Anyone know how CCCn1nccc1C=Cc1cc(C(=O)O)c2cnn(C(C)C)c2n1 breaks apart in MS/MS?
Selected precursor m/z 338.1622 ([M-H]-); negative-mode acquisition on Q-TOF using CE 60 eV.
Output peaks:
167.0616 13
168.0560 15
180.0563 23
181.0603 17
182.0720 27
192.0568 22
194.0721 100
196.0880 35
209.0830 22
222.0789 15
222.1005 30
223.0986 62
250.1095 17
251.1271 34
